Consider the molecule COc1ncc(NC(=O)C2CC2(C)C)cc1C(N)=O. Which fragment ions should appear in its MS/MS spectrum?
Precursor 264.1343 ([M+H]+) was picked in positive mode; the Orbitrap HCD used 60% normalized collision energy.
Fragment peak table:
mass/charge  I(rel)       Annotation
--------------------------------------
41.0384      14           C3H5+
43.0177      6            C2H3O+
67.0539      11           C5H7+
69.0695      27           C5H9+
79.0539      10           C6H7+
81.0331      7            C5H5O+
95.0600      6            C5H7N2+
96.0566      11
97.0644      100          C6H9O+
105.0444     11           C6H5N2+
111.0549     8            C5H7N2O+
121.0393     10           C6H5N2O+
126.0420     14
145.0756     6
147.0550     7            C8H7N2O+
151.0498     13           C7H7N2O2+
